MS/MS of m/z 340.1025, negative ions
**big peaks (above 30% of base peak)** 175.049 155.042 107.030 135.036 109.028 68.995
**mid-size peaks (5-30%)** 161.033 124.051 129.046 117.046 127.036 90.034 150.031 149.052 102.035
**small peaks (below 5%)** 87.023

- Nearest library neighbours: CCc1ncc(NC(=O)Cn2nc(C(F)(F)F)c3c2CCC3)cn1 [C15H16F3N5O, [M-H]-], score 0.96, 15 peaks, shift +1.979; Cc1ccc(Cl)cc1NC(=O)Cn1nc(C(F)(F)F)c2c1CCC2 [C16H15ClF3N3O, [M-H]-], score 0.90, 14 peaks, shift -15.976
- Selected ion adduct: [M-H]-
- Monoisotopic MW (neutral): 341.1100
- Possible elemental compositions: C14H14F3N5O2 (-0.5 ppm), C9H15ClF3N9 (+2.0 ppm), C13H21F2NO5S (-3.1 ppm), C11H24ClN5OS2 (-3.8 ppm), C7H19F4N7S2 (+5.4 ppm); 65 CHNOPSFCl formulas within 10 ppm
- Elemental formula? C14H14F3N5O2
- Main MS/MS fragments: 175.049 C7H6F3N2-; 161.033 C6H4F3N2-; 155.042 C7H5F2N2-; 135.036 C7H4FN2-; 124.051 C5H6N3O-; 117.046 C7H5N2-; 90.034 C6H4N-; 68.995 CF3-
- Structure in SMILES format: Cn1nc(NC(=O)Cn2nc(C(F)(F)F)c3c2CCC3)ccc1=O
- Which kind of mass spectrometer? Bruker timsTOF Pro 2
- CE: 60 eV
- Collision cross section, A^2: 188.8
